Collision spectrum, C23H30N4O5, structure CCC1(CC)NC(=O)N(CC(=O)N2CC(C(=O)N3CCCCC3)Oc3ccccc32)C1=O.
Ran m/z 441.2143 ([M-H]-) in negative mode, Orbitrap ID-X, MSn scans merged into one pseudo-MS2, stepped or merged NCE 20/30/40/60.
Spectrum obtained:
- intense (30-100%): 41.0031 [C2HO-] 126.0925 [C7H12NO-] 245.1293 [C14H17N2O2-]
- moderate (5-30%): 41.9981 [CNO-] 116.0505 [C8H6N-] 441.2146 [C23H29N4O5-]
- faint (0-5%): 108.0456 [C6H6NO-] 118.0300 [C7H4NO-] 132.0456 [C8H6NO-] 160.0405 [C9H6NO2-]
